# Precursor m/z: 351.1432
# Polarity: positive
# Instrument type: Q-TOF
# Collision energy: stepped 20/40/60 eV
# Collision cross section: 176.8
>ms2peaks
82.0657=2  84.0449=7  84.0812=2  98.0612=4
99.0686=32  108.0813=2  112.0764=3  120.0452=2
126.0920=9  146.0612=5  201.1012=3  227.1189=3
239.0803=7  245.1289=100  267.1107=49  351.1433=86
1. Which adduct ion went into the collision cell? [M+Na]+
2. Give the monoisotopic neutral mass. 328.1535
3. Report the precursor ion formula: C17H20N4NaO3+
4. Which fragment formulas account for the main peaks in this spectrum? 267.1107 C14H16N2NaO2+; 245.1289 C14H17N2O2+; 126.0920 C7H12NO+
5. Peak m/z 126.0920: C7H12NO+
6. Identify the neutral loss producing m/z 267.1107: C3H4N2O
7. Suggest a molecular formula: C17H20N4O3
8. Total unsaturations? 10
9. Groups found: tertiary amine, nitrile, benzene ring, morpholine
10. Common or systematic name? 2-{2-[(2R,3S)-2-methyl-3-(3-methyl-1,2,4-oxadiazol-5-yl)morpholin-4-yl]ethoxy}benzonitrile
11. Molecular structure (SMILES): Cc1noc(C2C(C)OCCN2CCOc2ccccc2C#N)n1
